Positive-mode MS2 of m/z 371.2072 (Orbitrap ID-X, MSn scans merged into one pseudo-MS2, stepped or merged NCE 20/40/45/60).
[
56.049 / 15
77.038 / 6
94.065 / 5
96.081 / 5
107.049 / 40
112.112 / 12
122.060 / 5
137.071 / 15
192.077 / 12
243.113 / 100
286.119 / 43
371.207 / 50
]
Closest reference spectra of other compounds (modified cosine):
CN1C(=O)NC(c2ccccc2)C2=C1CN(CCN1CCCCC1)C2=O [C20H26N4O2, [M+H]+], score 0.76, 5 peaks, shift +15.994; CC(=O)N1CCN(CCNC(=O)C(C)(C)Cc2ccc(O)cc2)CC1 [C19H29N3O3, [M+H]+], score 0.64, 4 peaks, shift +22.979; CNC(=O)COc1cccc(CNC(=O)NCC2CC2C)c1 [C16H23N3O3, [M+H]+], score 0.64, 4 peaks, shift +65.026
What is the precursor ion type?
[M+H]+
Which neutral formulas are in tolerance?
C16H31FO8 (-1.0 ppm), C20H26N4O3 (-1.5 ppm), C15H35ClN4S2 (+2.0 ppm), C20H29ClF2N2 (+3.2 ppm), C14H31ClN4O5 (+4.4 ppm); 28 CHNOPSFCl formulas within 5 ppm
Suggest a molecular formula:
C20H26N4O3
What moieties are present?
lactam; phenol; tertiary amine; urea; benzene ring; piperidine
Candidate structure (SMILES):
CN1C(=O)NC(c2ccc(O)cc2)C2=C1CN(CCN1CCCCC1)C2=O
